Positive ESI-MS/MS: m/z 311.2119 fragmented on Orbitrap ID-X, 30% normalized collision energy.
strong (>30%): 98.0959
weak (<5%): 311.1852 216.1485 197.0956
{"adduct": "[M+H]+", "candidate_formulas": "C20H26N2O (+0.4 ppm), C12H28ClFN6 (-0.6 ppm), C17H27FN2O2 (-3.3 ppm), C18H31O2P (-5.0 ppm); 7 CHNOPSFCl formulas within 5 ppm", "formula": "C20H26N2O", "smiles": "c1ccc(COc2cccc(CNCC3CCNCC3)c2)cc1"}
